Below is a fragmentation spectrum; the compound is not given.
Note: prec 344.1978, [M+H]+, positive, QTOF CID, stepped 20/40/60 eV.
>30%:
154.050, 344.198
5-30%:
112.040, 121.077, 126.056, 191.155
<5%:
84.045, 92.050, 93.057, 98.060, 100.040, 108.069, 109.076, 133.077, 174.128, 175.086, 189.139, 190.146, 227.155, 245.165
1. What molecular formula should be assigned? C19H25N3O3
2. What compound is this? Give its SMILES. O=C(CCN1C(=O)CCC1=O)Nc1cccc(N2CCCCCC2)c1
